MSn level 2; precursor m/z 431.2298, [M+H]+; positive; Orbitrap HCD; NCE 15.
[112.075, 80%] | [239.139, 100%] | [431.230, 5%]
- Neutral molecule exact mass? 430.2216
- Formulas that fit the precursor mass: C22H30N4O5 (+2.1 ppm), C20H27FN8O2 (-3.7 ppm), C14H35ClN8O3S (-3.7 ppm); 55 CHNOPSFCl formulas within 5 ppm
- Deduce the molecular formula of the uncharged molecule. C22H30N4O5
- What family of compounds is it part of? Azoles / Oxadiazoles
- Annotated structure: CCOc1ccc(-c2noc(N3CCC(C(=O)NCC4CCCO4)CC3)n2)cc1OC
- What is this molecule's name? 1-[3-(4-ETHOXY-3-METHOXYPHENYL)-1,2,4-OXADIAZOL-5-YL]-N-[(OXOLAN-2-YL)METHYL]PIPERIDINE-4-CARBOXAMIDE
